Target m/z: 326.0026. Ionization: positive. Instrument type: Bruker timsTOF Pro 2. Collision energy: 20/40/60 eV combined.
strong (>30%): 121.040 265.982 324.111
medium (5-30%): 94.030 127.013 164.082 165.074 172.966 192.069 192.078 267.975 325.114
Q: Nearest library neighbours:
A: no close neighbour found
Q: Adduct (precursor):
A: [M+H]+
Q: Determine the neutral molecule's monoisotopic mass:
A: 324.9942
Q: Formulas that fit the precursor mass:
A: C11H13Cl2NO4S (+3.4 ppm), C11H3F3N5O2P (-7.1 ppm), C11H5F5NO3P (+8.0 ppm), C10H10ClF2N3OS2 (+9.6 ppm); 89 CHNOPSFCl formulas within 10 ppm
Q: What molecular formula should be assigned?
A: C11H13Cl2NO4S
Q: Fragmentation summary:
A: 265.982 C9H10Cl2NO2S+
Q: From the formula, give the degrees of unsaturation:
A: 5
Q: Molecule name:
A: methyl 2-(2,3-dichlorobenzenesulfonamido)-2-methylpropanoate
Q: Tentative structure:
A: COC(=O)C(C)(C)NS(=O)(=O)c1cccc(Cl)c1Cl
